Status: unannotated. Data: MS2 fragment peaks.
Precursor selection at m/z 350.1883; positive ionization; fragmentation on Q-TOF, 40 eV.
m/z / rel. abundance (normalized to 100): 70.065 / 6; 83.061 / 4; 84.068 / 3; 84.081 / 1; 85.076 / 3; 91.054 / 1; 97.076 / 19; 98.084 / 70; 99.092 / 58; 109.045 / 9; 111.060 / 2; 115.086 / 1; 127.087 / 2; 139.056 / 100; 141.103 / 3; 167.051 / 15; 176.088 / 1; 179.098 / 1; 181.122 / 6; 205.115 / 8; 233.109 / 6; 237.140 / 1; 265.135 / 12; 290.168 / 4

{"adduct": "[M+H]+", "formula": "C18H24FN3O3", "smiles": "COC(=O)C(c1ccc(F)cc1)N1CCN(CC(=O)NC2CC2)CC1"}
